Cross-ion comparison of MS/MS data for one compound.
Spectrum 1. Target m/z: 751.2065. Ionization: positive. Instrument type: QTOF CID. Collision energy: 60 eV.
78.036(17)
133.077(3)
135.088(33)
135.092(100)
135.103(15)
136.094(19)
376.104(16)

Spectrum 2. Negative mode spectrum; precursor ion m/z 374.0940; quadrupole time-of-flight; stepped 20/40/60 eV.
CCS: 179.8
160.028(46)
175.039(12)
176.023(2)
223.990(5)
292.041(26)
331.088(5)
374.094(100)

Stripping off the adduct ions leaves 375.0996 from 751.2065 as [2M+H]+; 375.1013 from 374.0940 as [M-H]-.
Formula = C16H17N5O4S
Fragments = from the [2M+H]+ precursor, 135.092 C8H11N2+
Smiles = Cn1ccnc1C(NS(=O)(=O)c1ccc2[nH]c(=O)[nH]c(=O)c2c1)C1CC1
Name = N-[cyclopropyl(1-methyl-1H-imidazol-2-yl)methyl]-2,4-dioxo-1,2,3,4-tetrahydroquinazoline-6-sulfonamide
